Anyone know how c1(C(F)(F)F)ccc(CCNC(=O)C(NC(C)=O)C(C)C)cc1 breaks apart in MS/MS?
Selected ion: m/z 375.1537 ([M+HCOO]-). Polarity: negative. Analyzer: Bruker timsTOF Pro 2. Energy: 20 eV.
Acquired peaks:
# tall
157.0983 [C7H13N2O2-] 329.1487 [C16H20F3N2O2-]
# short
115.0878 [C5H11N2O-]
